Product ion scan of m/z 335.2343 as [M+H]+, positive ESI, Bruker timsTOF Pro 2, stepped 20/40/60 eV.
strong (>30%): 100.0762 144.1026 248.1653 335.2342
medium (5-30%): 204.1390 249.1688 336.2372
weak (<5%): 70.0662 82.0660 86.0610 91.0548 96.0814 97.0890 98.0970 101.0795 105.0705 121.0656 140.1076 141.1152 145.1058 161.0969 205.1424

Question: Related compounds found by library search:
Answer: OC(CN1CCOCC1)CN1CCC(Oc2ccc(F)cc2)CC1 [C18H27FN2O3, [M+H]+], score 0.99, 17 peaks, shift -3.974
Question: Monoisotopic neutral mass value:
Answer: 334.2256
Question: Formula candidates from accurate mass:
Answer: C17H27FN6 (-3.3 ppm), C19H30N2O3 (+4.1 ppm), C13H31N6O2P (+7.2 ppm), C19H33ClF2 (+9.4 ppm); 16 CHNOPSFCl formulas within 10 ppm
Question: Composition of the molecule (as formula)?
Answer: C19H30N2O3
Question: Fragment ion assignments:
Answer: 248.1653 C15H22NO2+, 144.1026 C7H14NO2+, 100.0762 C5H10NO+
Question: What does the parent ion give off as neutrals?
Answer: C4H9NO (morpholine) to 248.1653
Question: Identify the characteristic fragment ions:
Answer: 100.0762 = methylene-morpholinium
Question: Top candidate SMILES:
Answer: Cc1ccc(OC2CCN(CC(O)CN3CCOCC3)CC2)cc1
Question: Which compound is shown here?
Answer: 1-[4-(4-methylphenoxy)piperidin-1-yl]-3-(morpholin-4-yl)propan-2-ol
